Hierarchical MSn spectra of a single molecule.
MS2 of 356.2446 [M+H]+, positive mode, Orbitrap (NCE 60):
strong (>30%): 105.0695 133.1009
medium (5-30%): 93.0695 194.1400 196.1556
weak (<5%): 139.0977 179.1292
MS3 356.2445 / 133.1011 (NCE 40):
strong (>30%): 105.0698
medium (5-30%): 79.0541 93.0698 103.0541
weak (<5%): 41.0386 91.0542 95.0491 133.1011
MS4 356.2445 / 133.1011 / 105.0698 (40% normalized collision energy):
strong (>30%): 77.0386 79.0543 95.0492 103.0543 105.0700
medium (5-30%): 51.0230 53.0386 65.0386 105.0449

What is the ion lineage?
C20H30N5O+, minus C10H17N5O gives C10H13+, minus C2H4 gives C8H9+
formula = C20H29N5O
smiles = Cc1ccc(C(C)(C)C(=O)N2CCC(c3nc(N(C)C)n[nH]3)CC2)cc1
